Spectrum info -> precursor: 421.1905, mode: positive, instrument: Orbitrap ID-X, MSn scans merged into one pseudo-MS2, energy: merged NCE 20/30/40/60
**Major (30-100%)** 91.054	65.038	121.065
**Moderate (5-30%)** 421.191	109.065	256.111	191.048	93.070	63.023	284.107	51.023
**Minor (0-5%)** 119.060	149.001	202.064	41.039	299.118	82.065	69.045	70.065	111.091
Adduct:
[M+H]+
Write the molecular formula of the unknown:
C20H28N4O4S
Substructures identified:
amide, methoxy, sulfonamide, benzene ring, piperidine, imidazole
Output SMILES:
c1c(S(=O)(=O)N2CCC(C(=O)NCc3ccccc3OC)CC2)ncn1C(C)C
Compound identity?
N-[(2-METHOXYPHENYL)METHYL]-1-{[1-(PROPAN-2-YL)-1H-IMIDAZOL-4-YL]SULFONYL}PIPERIDINE-4-CARBOXAMIDE
